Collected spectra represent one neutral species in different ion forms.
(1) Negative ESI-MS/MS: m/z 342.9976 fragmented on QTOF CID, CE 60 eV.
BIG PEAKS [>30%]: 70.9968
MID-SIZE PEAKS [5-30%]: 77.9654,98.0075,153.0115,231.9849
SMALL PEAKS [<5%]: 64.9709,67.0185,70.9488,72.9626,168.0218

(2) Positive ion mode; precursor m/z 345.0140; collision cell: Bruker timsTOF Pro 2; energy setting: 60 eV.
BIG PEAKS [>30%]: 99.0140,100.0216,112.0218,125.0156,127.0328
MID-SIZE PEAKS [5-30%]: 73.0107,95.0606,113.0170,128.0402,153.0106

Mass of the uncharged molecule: 344.0049 from 342.9976 as [M-H]-, 344.0067 from 345.0140 as [M+H]+.
1. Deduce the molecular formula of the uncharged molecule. C13H13ClN2O3S2
2. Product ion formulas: from the [M-H]- precursor, 231.9849 C8H7ClNO3S-, 153.0115 C8H6ClO-, 98.0075 C4H4NS-, 77.9654 NO2S-
3. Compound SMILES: Cc1ncsc1CNS(=O)(=O)c1cc(Cl)cc2c1OCC2
